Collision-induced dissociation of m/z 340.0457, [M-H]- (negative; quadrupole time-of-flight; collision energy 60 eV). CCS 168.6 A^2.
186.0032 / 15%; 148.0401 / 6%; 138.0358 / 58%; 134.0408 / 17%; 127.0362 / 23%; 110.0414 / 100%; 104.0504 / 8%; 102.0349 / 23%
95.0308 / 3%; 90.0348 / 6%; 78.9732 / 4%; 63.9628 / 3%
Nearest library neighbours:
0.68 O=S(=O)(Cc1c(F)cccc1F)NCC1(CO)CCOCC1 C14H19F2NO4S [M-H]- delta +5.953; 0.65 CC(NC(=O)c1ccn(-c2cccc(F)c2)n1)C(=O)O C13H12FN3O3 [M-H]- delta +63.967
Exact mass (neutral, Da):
341.0533
Which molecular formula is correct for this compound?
C15H13F2NO4S
Inferred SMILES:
O=C(O)c1cccc(CNS(=O)(=O)Cc2c(F)cccc2F)c1
